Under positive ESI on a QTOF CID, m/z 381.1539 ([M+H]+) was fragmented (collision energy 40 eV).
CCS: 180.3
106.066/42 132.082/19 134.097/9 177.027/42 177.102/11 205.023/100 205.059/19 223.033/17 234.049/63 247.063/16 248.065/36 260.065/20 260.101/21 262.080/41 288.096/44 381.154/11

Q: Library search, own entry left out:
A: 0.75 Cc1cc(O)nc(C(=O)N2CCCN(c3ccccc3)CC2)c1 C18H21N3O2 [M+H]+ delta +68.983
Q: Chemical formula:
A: C18H19F3N4O2
Q: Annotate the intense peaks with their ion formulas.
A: 288.096 C12H13F3N3O2+, 234.049 C8H7F3N3O2+, 205.023 C7H4F3N2O2+
Q: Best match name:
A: 1-phenyl-4-[6-(2,2,2-trifluoroethoxy)pyridazine-3-carbonyl]-1,4-diazepane
Q: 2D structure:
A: O=C(c1ccc(OCC(F)(F)F)nn1)N1CCCN(c2ccccc2)CC1
